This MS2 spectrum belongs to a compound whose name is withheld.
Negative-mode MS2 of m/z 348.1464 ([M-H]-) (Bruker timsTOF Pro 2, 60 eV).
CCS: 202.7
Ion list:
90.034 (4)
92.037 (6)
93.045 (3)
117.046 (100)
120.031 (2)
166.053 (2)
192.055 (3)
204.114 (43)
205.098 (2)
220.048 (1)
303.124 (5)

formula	C19H19N5O2
smiles	O=C(Nc1ccc(C(=O)N2CCCCC2)nc1)c1cccc2cn[nH]c12
